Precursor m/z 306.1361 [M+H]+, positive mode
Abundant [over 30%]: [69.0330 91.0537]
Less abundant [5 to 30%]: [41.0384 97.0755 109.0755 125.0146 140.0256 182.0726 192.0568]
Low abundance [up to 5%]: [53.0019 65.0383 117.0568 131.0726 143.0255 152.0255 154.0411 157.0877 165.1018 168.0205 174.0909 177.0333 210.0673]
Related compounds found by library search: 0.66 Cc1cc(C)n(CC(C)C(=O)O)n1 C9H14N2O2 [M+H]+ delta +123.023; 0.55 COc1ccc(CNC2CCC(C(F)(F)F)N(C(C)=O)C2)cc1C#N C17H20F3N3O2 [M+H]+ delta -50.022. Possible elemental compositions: C14H24FNOS2 (+1.6 ppm), C16H20ClN3O (-2.2 ppm), C13H23NO5S (-2.9 ppm), C9H16F5N5O (+4.3 ppm), C13H20FNO6 (+4.5 ppm); 14 CHNOPSFCl formulas within 5 ppm. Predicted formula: C16H20ClN3O. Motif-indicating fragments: 125.0146 = chlorobenzyl. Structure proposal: Cc1cc(C)n(CC(C)C(=O)Nc2cc(Cl)ccc2C)n1. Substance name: N-(5-chloro-2-methylphenyl)-3-(3,5-dimethyl-1H-pyrazol-1-yl)-2-methylpropanamide. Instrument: Orbitrap ID-X. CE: NCE 60.
